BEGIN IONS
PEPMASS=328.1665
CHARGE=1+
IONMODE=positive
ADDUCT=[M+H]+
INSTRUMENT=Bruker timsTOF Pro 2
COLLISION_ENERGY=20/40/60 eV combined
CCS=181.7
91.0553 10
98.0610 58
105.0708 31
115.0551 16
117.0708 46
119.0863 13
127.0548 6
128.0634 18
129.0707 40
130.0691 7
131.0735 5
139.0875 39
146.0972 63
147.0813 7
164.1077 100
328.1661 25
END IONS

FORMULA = C18H21N3O3
GROUPS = urea; benzene ring
SMILES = C1OC(CNC(=O)Nc2c(C)noc2C2CC2)Cc2ccccc21
